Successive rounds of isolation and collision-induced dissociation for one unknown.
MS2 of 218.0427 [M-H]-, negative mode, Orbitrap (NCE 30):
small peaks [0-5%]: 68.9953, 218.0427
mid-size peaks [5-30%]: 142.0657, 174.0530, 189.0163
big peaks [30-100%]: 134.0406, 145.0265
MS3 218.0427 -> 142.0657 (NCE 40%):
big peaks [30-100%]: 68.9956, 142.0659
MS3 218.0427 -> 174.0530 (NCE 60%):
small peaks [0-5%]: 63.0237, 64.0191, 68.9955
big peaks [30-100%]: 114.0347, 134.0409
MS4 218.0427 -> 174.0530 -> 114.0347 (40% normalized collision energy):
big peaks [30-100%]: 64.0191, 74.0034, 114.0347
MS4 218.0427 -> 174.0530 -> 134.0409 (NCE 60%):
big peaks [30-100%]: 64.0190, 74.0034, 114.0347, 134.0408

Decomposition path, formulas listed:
C9H7F3NO2- -(CO2)-> C8H7F3N- -(F3H3)-> C8H4N-
C9H7F3NO2- -(CO2)-> C8H7F3N- -(F2H2)-> C8H5FN-
- what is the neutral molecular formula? C9H8F3NO2
- Which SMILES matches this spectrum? O=C(O)CNc1ccccc1C(F)(F)F
